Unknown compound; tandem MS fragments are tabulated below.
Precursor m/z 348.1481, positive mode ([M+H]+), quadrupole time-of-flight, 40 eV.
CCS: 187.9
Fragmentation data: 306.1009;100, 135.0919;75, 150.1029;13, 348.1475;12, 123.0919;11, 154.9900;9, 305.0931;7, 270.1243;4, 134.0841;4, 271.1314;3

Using [M+H]+, the arithmetic 348.1481 - 1.0073 gives 347.1408 Da for M.
Elemental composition C18H22ClN3O2 (+2.2 ppm, RDBE 9), picked from 66 formulas within 10 ppm.
Fragment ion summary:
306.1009 C15H17ClN3O2+, loss of propene (C3H6)
305.0931 C15H16ClN3O2+, loss of C3H7
271.1314 C15H17N3O2+, loss of C3H6Cl
270.1243 C15H16N3O2+, loss of C3H7Cl
154.9900 C7H4ClO2+, loss of C11H19N3
150.1029 C8H12N3+, loss of C10H11ClO2
135.0919 C8H11N2+, loss of C10H12ClNO2
134.0841 C8H10N2+, loss of C10H13ClNO2
123.0919 C7H11N2+, loss of C11H12ClNO2
Bond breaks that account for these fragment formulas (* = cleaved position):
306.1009 *Oc1cccc(C(=O)NCc2cnc3n2CCCC3)c1Cl
305.0931 *Oc1cccc(C(=O)NCc2cnc3n2CCCC3)c1Cl
271.1314 *Oc1cccc(C(=O)NCc2cnc3n2CCCC3)c1*
270.1243 *Oc1cccc(C(=O)NCc2cnc3n2CCCC3)c1*
Output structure CC(C)Oc1cccc(C(=O)NCc2cnc3n2CCCC3)c1Cl, formula C18H22ClN3O2.
